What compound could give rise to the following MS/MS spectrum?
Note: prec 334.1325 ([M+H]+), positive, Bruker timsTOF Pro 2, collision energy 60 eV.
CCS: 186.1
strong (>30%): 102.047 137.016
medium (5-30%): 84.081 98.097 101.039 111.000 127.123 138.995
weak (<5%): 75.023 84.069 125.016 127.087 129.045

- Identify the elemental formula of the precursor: C17H21ClN3O2+
- Name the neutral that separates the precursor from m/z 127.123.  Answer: C10H6ClNO2
- Based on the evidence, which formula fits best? C17H20ClN3O2
- Sum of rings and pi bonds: 9
- Write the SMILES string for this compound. CC(C)C1C(=O)NCCN1Cc1ncc(-c2cccc(Cl)c2)o1
